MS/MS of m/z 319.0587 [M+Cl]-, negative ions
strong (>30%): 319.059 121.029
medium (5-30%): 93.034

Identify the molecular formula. C13H16O7
Looking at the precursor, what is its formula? C13H16ClO7-
Compound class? Organic oxygen compounds > Organooxygen compounds
Predicted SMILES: O=Cc1ccccc1OC1OC(CO)C(O)C(O)C1O
State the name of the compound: Helicin
In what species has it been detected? Crepis foetida
MS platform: Orbitrap ID-X
Which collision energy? merged NCE 15/20/60
